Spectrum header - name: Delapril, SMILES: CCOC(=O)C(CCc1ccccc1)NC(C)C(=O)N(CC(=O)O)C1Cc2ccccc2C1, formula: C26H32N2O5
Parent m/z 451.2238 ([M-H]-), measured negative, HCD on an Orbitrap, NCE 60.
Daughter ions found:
abundant (>30%) at m/z 74.0243 [C2H4NO2-]; 86.0607 [C4H8NO-]; 91.0549 [C7H7-].
less abundant (5-30%) at m/z 84.0451 [C4H6NO-]; 85.0403; 109.0403 [C5H5N2O-]; 113.0716 [C5H9N2O-]; 115.0549 [C9H7-]; 123.0559 [C6H7N2O-]; 139.0510 [C6H7N2O2-]; 141.0665 [C6H9N2O2-]; 146.0971 [C10H12N-].
